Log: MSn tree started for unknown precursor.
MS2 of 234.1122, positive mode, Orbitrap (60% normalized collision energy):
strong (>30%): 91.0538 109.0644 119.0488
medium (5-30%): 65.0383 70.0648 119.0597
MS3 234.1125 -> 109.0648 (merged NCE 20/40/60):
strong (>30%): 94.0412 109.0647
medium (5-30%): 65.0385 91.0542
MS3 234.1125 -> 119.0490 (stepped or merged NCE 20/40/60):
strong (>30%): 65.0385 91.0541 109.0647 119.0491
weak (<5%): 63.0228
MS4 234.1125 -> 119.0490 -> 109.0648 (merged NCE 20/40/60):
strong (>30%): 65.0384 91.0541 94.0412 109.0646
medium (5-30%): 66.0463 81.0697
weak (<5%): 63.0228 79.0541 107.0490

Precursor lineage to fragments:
C13H16NO3+ -(C5H9NO2)-> C8H7O+
adduct	[M+H]+
formula	C13H15NO3
name	(2R)-1-(3-methylbenzoyl)pyrrolidine-2-carboxylic acid
smiles	C1CCN(C(=O)c2cccc(C)c2)C1C(=O)O
